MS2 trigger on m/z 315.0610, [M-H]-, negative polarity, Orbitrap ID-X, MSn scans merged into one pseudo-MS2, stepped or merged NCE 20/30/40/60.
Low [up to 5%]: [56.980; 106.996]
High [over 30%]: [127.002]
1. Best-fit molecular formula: C16H13FN2O2S
2. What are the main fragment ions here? 127.002 C6H4FS-
3. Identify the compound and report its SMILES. O=c1[nH]c2ccccc2c(=O)n1CCSc1ccc(F)cc1
